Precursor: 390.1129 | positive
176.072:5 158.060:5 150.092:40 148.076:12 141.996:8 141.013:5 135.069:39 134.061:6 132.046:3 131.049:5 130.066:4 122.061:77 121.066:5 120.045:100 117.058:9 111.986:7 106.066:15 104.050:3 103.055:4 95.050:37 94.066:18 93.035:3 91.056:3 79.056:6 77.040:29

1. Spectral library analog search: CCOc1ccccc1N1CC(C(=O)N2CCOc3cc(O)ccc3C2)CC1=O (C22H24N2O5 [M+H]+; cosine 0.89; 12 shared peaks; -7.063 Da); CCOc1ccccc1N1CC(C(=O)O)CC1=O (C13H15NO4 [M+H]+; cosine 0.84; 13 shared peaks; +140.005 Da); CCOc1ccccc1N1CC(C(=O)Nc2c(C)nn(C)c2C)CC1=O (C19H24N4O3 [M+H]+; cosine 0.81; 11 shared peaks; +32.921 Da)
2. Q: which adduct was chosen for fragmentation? [M+H]+
3. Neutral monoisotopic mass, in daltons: 389.1045
4. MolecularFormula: C18H19N3O5S
5. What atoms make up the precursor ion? C18H20N3O5S+
6. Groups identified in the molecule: carboxylic acid; amide; lactam; benzene ring; thiazole
7. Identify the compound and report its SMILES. CCOc1ccccc1N1CC(C(=O)NCc2nc(C(=O)O)cs2)CC1=O
8. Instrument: Bruker timsTOF Pro 2
9. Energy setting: 60 eV
10. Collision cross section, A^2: 185.0
